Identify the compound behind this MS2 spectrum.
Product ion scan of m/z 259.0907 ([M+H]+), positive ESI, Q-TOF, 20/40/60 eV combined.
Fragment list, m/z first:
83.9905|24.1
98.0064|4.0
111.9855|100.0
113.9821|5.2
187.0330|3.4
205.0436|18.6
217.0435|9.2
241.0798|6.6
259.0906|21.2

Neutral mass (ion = [M+H]+): 259.0907 - 1.0073 = 258.0834 Da.
Within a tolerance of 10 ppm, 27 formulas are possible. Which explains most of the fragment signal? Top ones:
C11H15FN2O2S -1.6 ppm, 75%
C8H13F3N2O4 +2.6 ppm, 22%
C14H14N2OS +2.9 ppm, 97%
C13H16ClFO2 +4.4 ppm, 22%
Record: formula C14H14N2OS; mass accuracy +2.9 ppm; RDBE 9; chosen by fragment support.
Annotated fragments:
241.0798 C14H13N2S+, loss of water (H2O)
217.0435 C11H9N2OS+, loss of C3H6
205.0436 C10H9N2OS+, loss of C4H6
187.0330 C10H7N2S+, loss of C4H8O
111.9855 C4H2NOS+, loss of C10H13N
83.9905 C3H2NS+, loss of C11H13NO
Q: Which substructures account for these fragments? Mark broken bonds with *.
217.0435 *Cc1ccccc1NC(=O)c1cscn1
205.0436 *c1ccccc1NC(=O)c1cscn1
111.9855 *C(=O)c1cscn1
83.9905 *c1cscn1
Answer: C14H14N2OS, C=CCCc1ccccc1NC(=O)c1cscn1
